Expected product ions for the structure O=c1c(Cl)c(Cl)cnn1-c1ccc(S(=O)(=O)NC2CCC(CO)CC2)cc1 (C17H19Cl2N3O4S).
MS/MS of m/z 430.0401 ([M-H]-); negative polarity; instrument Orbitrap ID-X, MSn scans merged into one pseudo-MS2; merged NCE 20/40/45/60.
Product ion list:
> 30 %: m/z 430.0399 [C17H18Cl2N3O4S-]
5–30 %: m/z 50.0031 63.9619 [O2S-] 64.9697 [HO2S-] 148.9435
≤ 5 %: m/z 309.0909 70.9455 317.9505 [C10H6Cl2N3O3S-] 203.0013 [C10H4ClN2O-] 126.0918 [C7H12NO-]
